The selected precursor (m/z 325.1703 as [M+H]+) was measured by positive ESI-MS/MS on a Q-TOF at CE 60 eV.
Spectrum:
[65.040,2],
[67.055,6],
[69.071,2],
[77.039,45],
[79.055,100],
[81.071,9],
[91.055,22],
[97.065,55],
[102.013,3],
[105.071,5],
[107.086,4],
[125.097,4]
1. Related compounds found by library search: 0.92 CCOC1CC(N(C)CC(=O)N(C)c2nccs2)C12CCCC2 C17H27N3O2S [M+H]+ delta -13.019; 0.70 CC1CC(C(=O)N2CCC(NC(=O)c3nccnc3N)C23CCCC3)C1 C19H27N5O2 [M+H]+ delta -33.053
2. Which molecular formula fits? C15H24N4O2S
3. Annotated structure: CCOC1CC(N(C)CC(=O)Nc2nncs2)C12CCCC2
